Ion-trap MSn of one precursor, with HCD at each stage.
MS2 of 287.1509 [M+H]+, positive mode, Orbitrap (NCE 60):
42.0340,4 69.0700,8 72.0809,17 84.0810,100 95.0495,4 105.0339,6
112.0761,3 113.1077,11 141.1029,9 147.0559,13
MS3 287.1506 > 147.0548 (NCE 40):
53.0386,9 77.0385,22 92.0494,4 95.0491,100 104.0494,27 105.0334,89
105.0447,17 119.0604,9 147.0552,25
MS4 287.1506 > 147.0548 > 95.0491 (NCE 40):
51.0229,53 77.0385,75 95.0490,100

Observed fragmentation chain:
C15H19N4O2+ -(C7H12N2O)-> C8H7N2O+ -(C2N2)-> C6H7O+
formula	C15H18N4O2
name	4,4-dimethyl-3-{[(5-phenyl-1,3,4-oxadiazol-2-yl)methyl]amino}pyrrolidin-2-one
smiles	C1(NCc2nnc(-c3ccccc3)o2)C(=O)NCC1(C)C
